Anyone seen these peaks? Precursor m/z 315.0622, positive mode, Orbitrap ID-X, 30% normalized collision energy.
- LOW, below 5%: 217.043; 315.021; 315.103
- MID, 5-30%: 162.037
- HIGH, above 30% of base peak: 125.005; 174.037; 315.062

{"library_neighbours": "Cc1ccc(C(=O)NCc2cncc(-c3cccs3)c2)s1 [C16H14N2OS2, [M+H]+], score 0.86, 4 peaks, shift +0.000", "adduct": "[M+H]+", "formula": "C16H14N2OS2", "fragments": "217.043 C11H9N2OS+, 174.037 C10H8NS+, 162.037 C9H8NS+, 125.005 C6H5OS+", "groups": "amide; pyridine; thiophene", "smiles": "Cc1ccc(C(=O)NCc2cccnc2-c2ccsc2)s1"}
